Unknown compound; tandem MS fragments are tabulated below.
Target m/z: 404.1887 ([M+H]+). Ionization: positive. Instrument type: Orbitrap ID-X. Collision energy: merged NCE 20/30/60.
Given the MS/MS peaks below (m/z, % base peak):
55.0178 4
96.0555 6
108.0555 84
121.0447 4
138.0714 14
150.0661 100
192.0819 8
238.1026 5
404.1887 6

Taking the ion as [M+H]+, the neutral mass is 404.1887 - 1.0073 = 403.1814 Da.
formula_candidates=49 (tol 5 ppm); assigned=C23H22FN5O; error=+1.5 ppm; rdbe=15
Main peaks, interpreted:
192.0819 C11H11FNO+, loss of C12H12N4
150.0661 C7H8N3O+, loss of C16H15FN2
138.0714 C8H9FN+, loss of C15H14N4O
108.0555 C5H6N3+, loss of C18H17FN2O
96.0555 C4H6N3+, loss of C19H17FN2O
Putative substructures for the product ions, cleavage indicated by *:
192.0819 *CCC(=O)NCC(*)c1ccc(F)cc1
150.0661 *C(=O)CCNc1ncccn1
138.0714 *NCC(*)c1ccc(F)cc1
108.0555 *CNc1ncccn1
Structure: O=C(CCNc1ncccn1)NCC(c1ccc(F)cc1)c1c[nH]c2ccccc12 (C23H22FN5O).
